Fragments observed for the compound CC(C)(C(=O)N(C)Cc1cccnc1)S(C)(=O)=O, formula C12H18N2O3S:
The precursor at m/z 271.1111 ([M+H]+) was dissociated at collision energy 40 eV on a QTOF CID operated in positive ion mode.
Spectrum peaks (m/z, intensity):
121.0766 / 1000 = C7H9N2+; 93.0578 / 148 = C6H7N+; 92.0503 / 99 = C6H6N+; 94.0655 / 82 = C6H8N+; 80.0504 / 40 = C5H6N+; 120.0812 / 28; 104.0501 / 27 = C7H6N+; 191.1183 / 23 = C11H15N2O+
